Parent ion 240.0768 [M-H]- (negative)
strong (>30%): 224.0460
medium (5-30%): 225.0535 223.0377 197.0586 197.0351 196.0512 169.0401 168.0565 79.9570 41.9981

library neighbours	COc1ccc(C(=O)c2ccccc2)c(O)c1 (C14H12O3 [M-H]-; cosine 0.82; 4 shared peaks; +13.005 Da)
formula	C13H11N3O2
diagnostic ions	41.9981 = cyanate
smiles	COc1ccc2c(c1)C(=Cc1cnc[nH]1)C(=O)N2
instrument	Orbitrap ID-X
collision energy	60% (normalized)
